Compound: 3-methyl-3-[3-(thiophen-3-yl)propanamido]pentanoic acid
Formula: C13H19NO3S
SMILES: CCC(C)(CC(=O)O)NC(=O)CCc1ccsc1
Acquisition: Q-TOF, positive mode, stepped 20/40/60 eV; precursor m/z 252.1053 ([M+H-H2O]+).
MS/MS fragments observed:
#	Ion m/z	abundance	ion
1	69.069	3	C5H9+
2	72.081	23	C4H10N+
3	97.011	17	C5H5S+
4	97.065	100	C6H9O+
5	111.027	7	C6H7S+
6	114.091	5	C6H12NO+
7	139.021	9	C7H7OS+
8	156.050	8	C7H10NOS+
9	210.095	5	C11H16NOS+
10	252.106	6	C13H18NO2S+
Ion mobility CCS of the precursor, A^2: 151.2
